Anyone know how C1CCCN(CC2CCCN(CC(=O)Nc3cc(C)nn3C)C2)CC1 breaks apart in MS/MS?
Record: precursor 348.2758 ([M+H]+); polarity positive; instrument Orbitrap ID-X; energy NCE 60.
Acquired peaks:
44.0493 | 4 C2H6N+
55.0540 | 2 C4H7+
58.0649 | 40 C3H8N+
110.0961 | 10 C7H12N+
112.1116 | 100 C7H14N+
124.0865 | 34 C6H10N3+
